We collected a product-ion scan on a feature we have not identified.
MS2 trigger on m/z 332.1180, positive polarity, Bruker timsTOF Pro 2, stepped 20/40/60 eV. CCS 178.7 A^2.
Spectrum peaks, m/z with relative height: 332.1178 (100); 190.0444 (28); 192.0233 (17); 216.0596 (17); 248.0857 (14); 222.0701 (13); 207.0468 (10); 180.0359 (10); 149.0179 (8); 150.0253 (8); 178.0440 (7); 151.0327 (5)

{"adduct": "[M+H]+", "formula": "C15H17N5O2S", "smiles": "COC1CC(c2nnc(C)o2)N(c2ncnc3sc(C)cc23)C1", "name": "2-[(2R,4S)-4-methoxy-1-{6-methylthieno[2,3-d]pyrimidin-4-yl}pyrrolidin-2-yl]-5-methyl-1,3,4-oxadiazole"}
